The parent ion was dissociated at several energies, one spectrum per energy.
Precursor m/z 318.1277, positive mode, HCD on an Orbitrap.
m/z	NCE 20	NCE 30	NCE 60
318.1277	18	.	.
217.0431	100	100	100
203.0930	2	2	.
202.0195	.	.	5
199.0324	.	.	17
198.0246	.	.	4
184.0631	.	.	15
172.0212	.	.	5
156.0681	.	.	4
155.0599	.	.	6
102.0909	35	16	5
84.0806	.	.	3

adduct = [M+H]+
formula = C16H19N3O2S
smiles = Cc1ccc(-c2ncccc2NC(=O)N2CCCC2CO)s1
